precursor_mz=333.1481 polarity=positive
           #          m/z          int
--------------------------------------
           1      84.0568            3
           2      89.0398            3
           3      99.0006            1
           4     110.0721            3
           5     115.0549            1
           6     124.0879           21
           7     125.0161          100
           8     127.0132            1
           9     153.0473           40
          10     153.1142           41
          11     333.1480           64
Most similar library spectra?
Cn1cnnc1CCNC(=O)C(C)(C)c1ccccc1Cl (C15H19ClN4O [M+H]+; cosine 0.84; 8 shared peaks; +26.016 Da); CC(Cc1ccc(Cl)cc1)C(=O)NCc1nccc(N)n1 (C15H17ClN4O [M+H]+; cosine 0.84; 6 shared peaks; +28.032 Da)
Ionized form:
[M+H]+
Give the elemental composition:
C17H21ClN4O
Exercise: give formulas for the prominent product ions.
153.1142 C7H13N4+; 153.0473 C9H10Cl+; 125.0161 C7H6Cl+
Functional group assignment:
amide; benzene ring; pyrrolidine; aryl chloride
Which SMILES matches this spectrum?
Cn1cnnc1C1CCN(C(=O)C(C)(C)c2ccccc2Cl)C1
Instrument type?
Bruker timsTOF Pro 2
CE:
stepped 20/40/60 eV
CCS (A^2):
171.9
